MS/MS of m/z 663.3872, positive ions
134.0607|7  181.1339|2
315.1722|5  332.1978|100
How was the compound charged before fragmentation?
[2M+H]+
Proposed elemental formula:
C18H25N3O3
Exercise: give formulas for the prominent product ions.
332.1978 C18H26N3O3+, 315.1722 C18H23N2O3+, 134.0607 C8H8NO+
Identify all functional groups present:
amide; pyridine; piperidine
Please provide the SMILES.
CCc1cncc(C(=O)N2CCC(C3OCCC3C(N)=O)CC2)c1
MS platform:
Bruker timsTOF Pro 2
Collision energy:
20/40/60 eV combined
Collision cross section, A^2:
255.2
